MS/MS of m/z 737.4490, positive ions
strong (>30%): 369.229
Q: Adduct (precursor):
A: [2M+H]+
Q: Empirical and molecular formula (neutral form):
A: C21H28N4O2
Q: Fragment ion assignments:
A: 369.229 C21H29N4O2+
Q: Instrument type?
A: Bruker timsTOF Pro 2
Q: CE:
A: stepped 20/40/60 eV
Q: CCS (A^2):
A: 272.1
